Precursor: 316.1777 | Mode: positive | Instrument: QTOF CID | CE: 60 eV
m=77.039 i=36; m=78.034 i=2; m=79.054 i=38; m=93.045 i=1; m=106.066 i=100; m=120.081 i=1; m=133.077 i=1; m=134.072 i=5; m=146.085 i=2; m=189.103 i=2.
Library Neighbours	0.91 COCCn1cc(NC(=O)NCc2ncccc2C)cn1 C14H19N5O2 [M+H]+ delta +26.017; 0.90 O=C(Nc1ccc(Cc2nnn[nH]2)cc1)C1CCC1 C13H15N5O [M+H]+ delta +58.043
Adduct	[M+H]+
Formula	C16H21N5O2
Smiles	COC1CC(c2nc(C)n[nH]2)N(C(=O)c2cc(C)c(C)cn2)C1
Name	2-[(2S,4R)-4-methoxy-2-(3-methyl-1H-1,2,4-triazol-5-yl)pyrrolidine-1-carbonyl]-4,5-dimethylpyridine
